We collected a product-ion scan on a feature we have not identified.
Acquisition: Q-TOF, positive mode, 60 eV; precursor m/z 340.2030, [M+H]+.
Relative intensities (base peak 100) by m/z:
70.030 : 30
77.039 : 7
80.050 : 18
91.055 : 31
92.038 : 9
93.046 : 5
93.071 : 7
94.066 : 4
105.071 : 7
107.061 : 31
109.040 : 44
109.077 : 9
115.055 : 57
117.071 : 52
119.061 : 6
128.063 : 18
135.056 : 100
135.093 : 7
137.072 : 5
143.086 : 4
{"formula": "C20H25N3O2", "smiles": "Cn1ncc(C2CCC2)c1C(=O)N1CCOC(C)(c2ccccc2)C1", "name": "4-(4-cyclobutyl-1-methyl-1H-pyrazole-5-carbonyl)-2-methyl-2-phenylmorpholine"}
